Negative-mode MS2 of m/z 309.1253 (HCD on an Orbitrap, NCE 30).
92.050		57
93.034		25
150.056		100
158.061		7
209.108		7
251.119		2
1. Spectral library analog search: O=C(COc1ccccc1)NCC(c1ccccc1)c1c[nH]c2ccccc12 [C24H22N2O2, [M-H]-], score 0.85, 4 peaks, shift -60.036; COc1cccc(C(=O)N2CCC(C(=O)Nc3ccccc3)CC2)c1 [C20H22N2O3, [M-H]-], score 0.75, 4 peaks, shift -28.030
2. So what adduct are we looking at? [M-H]-
3. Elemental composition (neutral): C18H18N2O3
4. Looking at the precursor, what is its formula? C18H17N2O3-
5. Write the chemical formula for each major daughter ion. 158.061 C10H8NO-, 150.056 C8H8NO2-, 93.034 C6H5O-, 92.050 C6H6N-
6. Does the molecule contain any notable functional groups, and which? amide, lactam, benzene ring
7. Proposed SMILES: O=C(COc1ccccc1)NC1CC(=O)N(c2ccccc2)C1
